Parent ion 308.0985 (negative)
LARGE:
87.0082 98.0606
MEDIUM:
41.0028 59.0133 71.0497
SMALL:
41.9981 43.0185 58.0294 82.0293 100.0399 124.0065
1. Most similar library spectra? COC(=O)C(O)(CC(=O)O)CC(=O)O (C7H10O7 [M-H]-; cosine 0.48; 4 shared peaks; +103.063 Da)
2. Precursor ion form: [M-H]-
3. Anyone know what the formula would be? C11H19NO9
4. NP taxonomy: Carbohydrates; Aminosugars and aminoglycosides; Aminosugars
5. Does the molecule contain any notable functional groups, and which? carboxylic acid, amide, alcohol
6. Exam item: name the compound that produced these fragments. N-acetylneuraminic acid
7. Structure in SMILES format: CC(=O)NC1C(O)CC(O)(C(=O)O)OC1C(O)C(O)CO
8. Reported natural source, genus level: Homo
9. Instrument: Orbitrap ID-X
10. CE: NCE 60
